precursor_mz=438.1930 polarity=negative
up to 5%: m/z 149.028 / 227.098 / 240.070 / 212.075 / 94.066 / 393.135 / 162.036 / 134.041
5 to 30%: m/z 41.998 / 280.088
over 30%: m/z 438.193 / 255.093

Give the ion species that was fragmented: [M-H]-. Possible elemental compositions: C15H33ClF3N5O2S (+1.6 ppm), C23H26FN5O3 (-3.9 ppm), C18H32ClF2N5OS (+4.2 ppm); 61 CHNOPSFCl formulas within 5 ppm. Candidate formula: C23H26FN5O3. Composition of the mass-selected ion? C23H25FN5O3-. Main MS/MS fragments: 227.098 C14H12FN2-; 41.998 CNO-. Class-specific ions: 41.998 = cyanate. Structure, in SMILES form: Cc1[nH]c(C=C2C(=O)Nc3ccc(F)cc32)c(C)c1C(=O)NC1CCN(C(=O)N(C)C)C1. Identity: Vorolanib. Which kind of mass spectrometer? Orbitrap ID-X. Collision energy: merged NCE 20/45/60.
